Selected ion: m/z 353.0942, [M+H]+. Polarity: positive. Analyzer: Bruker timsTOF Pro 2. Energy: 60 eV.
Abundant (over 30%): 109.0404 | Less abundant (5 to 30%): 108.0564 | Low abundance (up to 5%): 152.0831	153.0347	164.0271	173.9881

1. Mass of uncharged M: 352.0858
2. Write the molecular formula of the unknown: C16H18Cl2N4O
3. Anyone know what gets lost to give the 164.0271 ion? C7H12ClN3O
4. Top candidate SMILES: Cc1cc(C(=O)N2CCCN(c3ccc(Cl)c(Cl)c3)CC2)n[nH]1
